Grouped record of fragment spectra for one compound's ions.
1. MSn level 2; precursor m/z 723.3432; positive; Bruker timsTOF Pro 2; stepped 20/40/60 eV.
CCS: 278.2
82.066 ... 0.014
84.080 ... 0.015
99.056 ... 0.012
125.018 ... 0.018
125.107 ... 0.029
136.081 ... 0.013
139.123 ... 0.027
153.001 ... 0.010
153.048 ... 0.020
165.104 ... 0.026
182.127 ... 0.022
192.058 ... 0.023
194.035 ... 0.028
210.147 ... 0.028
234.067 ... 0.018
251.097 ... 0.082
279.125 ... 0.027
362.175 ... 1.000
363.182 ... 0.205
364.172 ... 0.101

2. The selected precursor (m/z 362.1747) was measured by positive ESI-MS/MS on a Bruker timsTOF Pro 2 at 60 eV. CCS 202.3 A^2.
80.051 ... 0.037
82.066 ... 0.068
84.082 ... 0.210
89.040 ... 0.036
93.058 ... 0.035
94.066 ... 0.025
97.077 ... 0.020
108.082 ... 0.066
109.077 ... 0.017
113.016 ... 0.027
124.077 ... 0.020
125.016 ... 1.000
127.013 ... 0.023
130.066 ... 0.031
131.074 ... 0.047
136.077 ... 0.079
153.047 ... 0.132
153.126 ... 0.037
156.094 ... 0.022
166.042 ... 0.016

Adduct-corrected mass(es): 361.1680 from 723.3432 as [2M+H]+, 361.1674 from 362.1747 as [M+H]+.
FORMULA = C18H24ClN5O
FRAGMENTS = from the [M+H]+ precursor, 153.047 C9H10Cl+, 131.074 C9H9N+, 125.016 C7H6Cl+, 84.082 C5H10N+, 82.066 C5H8N+
SMILES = C1CC(n2nnc(C(=O)NC(C)(C)c3cccc(Cl)c3)c2C)CCN1
NAME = N-[2-(3-chlorophenyl)propan-2-yl]-5-methyl-1-(piperidin-4-yl)-1H-1,2,3-triazole-4-carboxamide
